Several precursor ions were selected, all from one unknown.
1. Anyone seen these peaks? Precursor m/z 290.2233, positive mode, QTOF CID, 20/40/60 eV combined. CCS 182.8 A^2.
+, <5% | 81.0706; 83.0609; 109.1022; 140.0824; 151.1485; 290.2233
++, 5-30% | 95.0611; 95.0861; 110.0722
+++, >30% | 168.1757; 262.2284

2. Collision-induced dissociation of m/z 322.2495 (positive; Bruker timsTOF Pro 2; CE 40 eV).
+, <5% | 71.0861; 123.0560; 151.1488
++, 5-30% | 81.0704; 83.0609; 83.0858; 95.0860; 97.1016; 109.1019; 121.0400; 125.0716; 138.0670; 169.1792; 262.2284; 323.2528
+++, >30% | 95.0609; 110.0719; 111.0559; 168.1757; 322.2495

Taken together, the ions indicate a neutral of 321.2422 from 290.2233 as [M+H-CH3OH]+; 321.2422 from 322.2495 as [M+H]+.
1. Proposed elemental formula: C18H31N3O2
2. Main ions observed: from the [M+H]+ precursor, 262.2284 C16H28N3+, 168.1757 C11H22N+, 111.0559 C5H7N2O+, 110.0719 C5H8N3+, 95.0609 C5H7N2+
3. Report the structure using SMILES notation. CCC(C)(C)C1CCC(NC(=O)C(OC)c2cnn(C)c2)CC1
